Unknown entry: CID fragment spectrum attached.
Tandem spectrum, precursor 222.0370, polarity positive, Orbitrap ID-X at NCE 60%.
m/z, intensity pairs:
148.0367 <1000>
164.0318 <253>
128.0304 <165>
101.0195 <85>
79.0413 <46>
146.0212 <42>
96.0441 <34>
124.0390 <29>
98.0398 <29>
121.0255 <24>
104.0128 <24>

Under [M+H]+, neutral M equals 222.0370 - 1.0073 = 221.0297 Da.
With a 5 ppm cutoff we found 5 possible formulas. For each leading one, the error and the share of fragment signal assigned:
C5H11Cl2F2N3 -0.4 ppm, 0%
C14H7NS -0.9 ppm, 3%
C8H6F3NO3 -1.1 ppm, 99%
C6H11N3O2S2 +2.1 ppm, 23%
C11H5F2NO2 +4.0 ppm, 24%
m/z 148.0367: C6H5F3N+ (C8H6F3NO3); unassigned (C11H5F2NO2).
C8H6F3NO3 (-1.1 ppm, RDBE 5) gives the best fit to the product ions.
Going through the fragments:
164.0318 C6H5F3NO+, loss of C2H2O2
148.0367 C6H5F3N+, loss of C2H2O3
146.0212 C6H3F3N+, loss of C2H4O3
128.0304 C6H4F2N+, loss of C2H3FO3
96.0441 C5H6NO+, loss of C3HF3O2
79.0413 C5H5N+, loss of C3H2F3O3
Give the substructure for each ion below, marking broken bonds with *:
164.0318 *n1cc(C(F)(F)F)ccc1=O
96.0441 *c1ccc(=O)n(*)c1
Answer: C8H6F3NO3, O=C(O)Cn1cc(C(F)(F)F)ccc1=O
